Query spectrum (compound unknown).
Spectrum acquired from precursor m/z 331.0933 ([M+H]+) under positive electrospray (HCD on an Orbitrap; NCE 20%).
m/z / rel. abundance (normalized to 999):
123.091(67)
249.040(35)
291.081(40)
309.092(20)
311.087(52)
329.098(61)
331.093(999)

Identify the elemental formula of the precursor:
C14H15ClF3N4+
State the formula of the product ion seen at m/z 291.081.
C14H13ClFN4+
What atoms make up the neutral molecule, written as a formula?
C14H14ClF3N4
Q: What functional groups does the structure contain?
pyridine, imidazole, trifluoromethyl, aryl chloride
Proposed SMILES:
Cc1nccn1CC1CN(c2ncc(C(F)(F)F)cc2Cl)C1
Can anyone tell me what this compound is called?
3-chloro-2-{3-[(2-methyl-1H-imidazol-1-yl)methyl]azetidin-1-yl}-5-(trifluoromethyl)pyridine
